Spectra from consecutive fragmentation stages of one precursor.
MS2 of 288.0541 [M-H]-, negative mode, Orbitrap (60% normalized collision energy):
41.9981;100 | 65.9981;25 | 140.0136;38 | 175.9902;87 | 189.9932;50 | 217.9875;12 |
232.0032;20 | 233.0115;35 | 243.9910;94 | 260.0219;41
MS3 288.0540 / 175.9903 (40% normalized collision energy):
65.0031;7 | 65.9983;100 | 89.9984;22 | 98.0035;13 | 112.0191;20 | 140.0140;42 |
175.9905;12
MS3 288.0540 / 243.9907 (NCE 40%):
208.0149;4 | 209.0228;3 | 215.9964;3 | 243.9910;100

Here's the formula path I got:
C14H11ClN3O2-, minus C3H8 gives C11H3ClN3O2-
{"formula": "C14H12ClN3O2", "smiles": "O=c1nc(C2CCCN2)[nH]c2c1oc1ccc(Cl)cc12"}
